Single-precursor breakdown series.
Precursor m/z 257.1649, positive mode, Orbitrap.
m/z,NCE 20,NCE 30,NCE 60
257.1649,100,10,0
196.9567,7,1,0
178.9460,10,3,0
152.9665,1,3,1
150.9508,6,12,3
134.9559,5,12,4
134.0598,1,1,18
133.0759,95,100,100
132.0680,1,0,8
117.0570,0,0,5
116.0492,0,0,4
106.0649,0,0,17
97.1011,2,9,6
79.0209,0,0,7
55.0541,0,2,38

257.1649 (C16H21N2O+) rules the low-energy spectrum, and 133.0759 (C8H9N2+) rules the high-energy one.
Q: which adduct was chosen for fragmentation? [M+H]+
Q: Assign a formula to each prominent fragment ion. 133.0759 C8H9N2+, 106.0649 C7H8N+, 55.0541 C4H7+
Elemental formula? C16H20N2O
Molecular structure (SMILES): O=C(CC1CCCCC1)Nc1cccc2[nH]ccc12
